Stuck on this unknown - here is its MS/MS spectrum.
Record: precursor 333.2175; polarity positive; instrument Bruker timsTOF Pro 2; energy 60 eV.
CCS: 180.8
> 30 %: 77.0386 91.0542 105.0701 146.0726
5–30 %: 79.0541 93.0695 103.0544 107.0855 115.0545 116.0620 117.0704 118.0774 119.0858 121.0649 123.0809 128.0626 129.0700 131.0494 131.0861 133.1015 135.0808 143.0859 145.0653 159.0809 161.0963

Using [M+H]+, the arithmetic 333.2175 - 1.0073 gives 332.2102 Da for M.
formula_candidates=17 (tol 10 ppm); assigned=C19H28N2O3; error=+0.7 ppm; rdbe=7
Assigned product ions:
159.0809 C11H11O+, loss of C8H18N2O2
146.0726 C10H10O+, loss of C9H19N2O2
133.1015 C10H13+, loss of C9H16N2O3
131.0494 C9H7O+, loss of C10H22N2O2
121.0649 C8H9O+, loss of C11H20N2O2
105.0701 C8H9+, loss of C11H20N2O3
91.0542 C7H7+, loss of C12H22N2O3; benzyl/tropylium
79.0541 C6H7+, loss of C13H22N2O3
77.0386 C6H5+, loss of C13H24N2O3; phenyl
Putative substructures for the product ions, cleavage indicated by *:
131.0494 *COc1cc(C)ccc1C*
105.0701 *Cc1ccc(C)cc1*
91.0542 *c1ccc(C)cc1*
Result: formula C19H28N2O3, SMILES Cc1ccc(CNC(=O)N(C)C2CCC2)c(OCC2CCCO2)c1
